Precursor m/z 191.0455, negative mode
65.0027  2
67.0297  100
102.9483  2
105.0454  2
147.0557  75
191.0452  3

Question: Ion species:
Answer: [M-H]-
Question: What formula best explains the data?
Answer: C9H8N2O3
Question: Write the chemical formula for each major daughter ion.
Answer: 147.0557 C8H7N2O-; 67.0297 C3H3N2-
Question: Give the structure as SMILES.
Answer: O=C(O)c1ccc(Cn2cccn2)o1
Question: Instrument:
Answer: Orbitrap ID-X
Question: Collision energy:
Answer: stepped or merged NCE 15/20/60
